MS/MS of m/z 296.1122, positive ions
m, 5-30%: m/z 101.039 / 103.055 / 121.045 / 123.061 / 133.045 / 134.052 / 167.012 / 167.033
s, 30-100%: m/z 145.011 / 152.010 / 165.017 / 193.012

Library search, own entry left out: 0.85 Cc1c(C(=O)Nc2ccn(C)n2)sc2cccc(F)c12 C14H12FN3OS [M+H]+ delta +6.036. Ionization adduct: [M+H]+. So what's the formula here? C15H18FNO2S. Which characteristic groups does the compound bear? amide, alcohol, benzene ring, thiophene, aryl fluoride. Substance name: 4-fluoro-N-(4-hydroxy-2-methylbutan-2-yl)-3-methyl-1-benzothiophene-2-carboxamide. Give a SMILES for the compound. Cc1c(C(=O)NC(C)(C)CCO)sc2cccc(F)c12. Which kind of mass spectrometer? Bruker timsTOF Pro 2. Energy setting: 60 eV. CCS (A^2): 166.0.
